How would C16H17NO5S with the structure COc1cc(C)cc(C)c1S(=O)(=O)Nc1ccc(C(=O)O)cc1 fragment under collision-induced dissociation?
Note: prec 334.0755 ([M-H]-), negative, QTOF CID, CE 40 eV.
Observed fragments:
mz;height
91.0425;38
92.0503;5
135.0323;100
136.0527;9
155.0040;4
210.0921;24
211.0998;30
254.0819;6
257.0519;10
275.0615;39
290.0855;9
334.0744;11
CCS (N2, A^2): 176.7
